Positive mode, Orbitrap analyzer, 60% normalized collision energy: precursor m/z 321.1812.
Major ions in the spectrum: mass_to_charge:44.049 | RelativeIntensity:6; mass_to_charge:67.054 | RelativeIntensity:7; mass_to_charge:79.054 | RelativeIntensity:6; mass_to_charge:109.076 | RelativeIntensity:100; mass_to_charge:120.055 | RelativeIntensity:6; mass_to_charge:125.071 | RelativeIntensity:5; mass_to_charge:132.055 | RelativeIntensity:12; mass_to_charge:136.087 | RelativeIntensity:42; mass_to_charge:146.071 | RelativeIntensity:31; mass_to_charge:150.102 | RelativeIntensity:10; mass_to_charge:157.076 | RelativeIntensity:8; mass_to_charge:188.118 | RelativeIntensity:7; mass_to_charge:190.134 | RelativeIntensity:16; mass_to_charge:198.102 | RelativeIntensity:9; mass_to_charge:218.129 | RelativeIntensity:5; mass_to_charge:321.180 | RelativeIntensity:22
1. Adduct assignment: [M+H]+
2. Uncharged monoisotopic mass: 320.1749
3. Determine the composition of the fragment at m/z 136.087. C7H10N3+
4. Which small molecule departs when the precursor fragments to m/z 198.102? C6H9N3
5. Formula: C18H20N6
6. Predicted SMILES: Cc1ccc(N2CC(N(C)c3nc4ccccc4nc3C)C2)nn1
